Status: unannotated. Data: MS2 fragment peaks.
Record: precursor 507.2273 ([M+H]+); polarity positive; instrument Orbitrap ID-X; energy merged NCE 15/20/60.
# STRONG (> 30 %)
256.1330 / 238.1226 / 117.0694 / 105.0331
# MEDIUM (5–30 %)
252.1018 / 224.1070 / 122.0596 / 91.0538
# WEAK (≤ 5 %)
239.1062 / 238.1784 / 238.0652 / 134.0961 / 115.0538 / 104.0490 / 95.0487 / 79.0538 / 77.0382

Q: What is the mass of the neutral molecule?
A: 506.2206
Q: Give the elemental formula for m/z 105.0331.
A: C7H5O+
Q: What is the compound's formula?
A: C32H30N2O4
Q: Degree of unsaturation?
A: 19
Q: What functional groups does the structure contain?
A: ester; amide; benzene ring
Q: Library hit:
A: Asperphenamate
Q: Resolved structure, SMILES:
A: O=C(NC(COC(=O)C(Cc1ccccc1)NC(=O)c1ccccc1)Cc1ccccc1)c1ccccc1
